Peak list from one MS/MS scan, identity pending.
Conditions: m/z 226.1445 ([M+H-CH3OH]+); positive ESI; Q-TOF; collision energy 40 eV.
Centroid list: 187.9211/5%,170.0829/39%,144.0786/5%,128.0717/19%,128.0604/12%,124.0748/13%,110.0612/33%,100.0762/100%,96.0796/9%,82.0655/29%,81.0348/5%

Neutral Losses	C4H8 (butene) to 170.0829
Formula	C13H23NO4
Rdbe	3
Smiles	COCC1(C(=O)O)CCCN1C(=O)CC(C)(C)C
